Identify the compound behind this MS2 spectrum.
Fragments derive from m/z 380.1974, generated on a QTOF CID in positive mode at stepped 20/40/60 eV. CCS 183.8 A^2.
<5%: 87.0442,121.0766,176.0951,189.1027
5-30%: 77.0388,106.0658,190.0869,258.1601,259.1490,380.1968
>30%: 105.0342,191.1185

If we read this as [M+H]+, the neutral should be 380.1974 - 1.0073 = 379.1901 Da.
The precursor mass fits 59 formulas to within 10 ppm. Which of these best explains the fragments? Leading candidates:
C15H25N9OS -0.4 ppm, 96%
C22H25N3O3 +1.4 ppm, 100%
C19H26FN3O4 -1.6 ppm, 100%
C16H26N7O2P +4.1 ppm, 100%
C15H22FN9O2 +5.5 ppm, 100%
Candidate C22H25N3O3 preferred (+1.4 ppm, RDBE 12); candidates such as C19H26FN3O4 achieve the same coverage only with more heteroatom kinds.
Formulas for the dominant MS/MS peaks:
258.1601 C15H20N3O+, loss of C7H6O2
191.1185 C11H15N2O+, loss of C11H11NO2
190.0869 C11H12NO2+, loss of C11H14N2O
189.1027 C11H13N2O+, loss of C11H13NO2
106.0658 C7H8N+, loss of C15H18N2O3
105.0342 C7H5O+, loss of C15H21N3O2; benzoyl
77.0388 C6H5+, loss of C16H21N3O3; phenyl
Matched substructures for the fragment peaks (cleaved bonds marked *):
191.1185 *Nc1ccc(N2CCCC2=O)c(C)c1
190.0869 *C(=O)CCCNC(=O)c1ccccc1
189.1027 *Nc1ccc(N2CCCC2=O)c(C)c1
106.0658 *Nc1ccc(*)c(C)c1
Which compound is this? N-[3-methyl-4-(2-oxopyrrolidin-1-yl)phenyl]-4-(phenylformamido)butanamide, C22H25N3O3, SMILES c1(C(=O)NCCCC(=O)Nc2ccc(N3CCCC3=O)c(C)c2)ccccc1.
